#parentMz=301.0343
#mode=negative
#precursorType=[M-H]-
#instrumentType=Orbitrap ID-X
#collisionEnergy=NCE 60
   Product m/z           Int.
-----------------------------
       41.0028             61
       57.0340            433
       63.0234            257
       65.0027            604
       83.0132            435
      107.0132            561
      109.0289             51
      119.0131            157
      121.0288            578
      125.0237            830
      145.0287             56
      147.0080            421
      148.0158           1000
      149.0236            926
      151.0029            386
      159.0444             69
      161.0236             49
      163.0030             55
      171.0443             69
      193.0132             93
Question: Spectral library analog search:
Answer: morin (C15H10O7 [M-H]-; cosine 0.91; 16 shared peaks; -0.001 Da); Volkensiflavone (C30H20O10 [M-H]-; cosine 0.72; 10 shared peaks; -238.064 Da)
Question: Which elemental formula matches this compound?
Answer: C15H10O7
Question: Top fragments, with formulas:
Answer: 151.0029 C7H3O4-; 149.0236 C8H5O3-; 148.0158 C8H4O3-; 147.0080 C8H3O3-; 107.0132 C6H3O2-
Question: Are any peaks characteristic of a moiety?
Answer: 151.0029 = flavonoid A-ring RDA ion (1,3A-)
Question: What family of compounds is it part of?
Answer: Phenylpropanoids and polyketides > Flavonoids
Question: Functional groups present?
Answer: phenol, benzene ring
Question: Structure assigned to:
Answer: Viscidulin I
Question: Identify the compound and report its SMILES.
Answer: O=c1c(O)c(-c2c(O)cccc2O)oc2cc(O)cc(O)c12
